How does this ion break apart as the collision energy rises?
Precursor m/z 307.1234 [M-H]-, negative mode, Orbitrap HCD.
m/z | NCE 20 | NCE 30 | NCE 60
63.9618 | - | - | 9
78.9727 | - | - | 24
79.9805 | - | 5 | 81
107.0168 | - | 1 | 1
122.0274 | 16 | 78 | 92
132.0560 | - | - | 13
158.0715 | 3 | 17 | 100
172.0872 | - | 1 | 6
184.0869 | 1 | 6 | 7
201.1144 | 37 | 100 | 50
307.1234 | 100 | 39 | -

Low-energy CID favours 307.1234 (C14H19N4O2S-), whereas high-energy CID favours 158.0715 (C9H8N3-).
Which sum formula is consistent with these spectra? C14H20N4O2S
Canonical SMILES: CCCS(=O)(=O)N1CCN(c2nc3ccccc3[nH]2)CC1
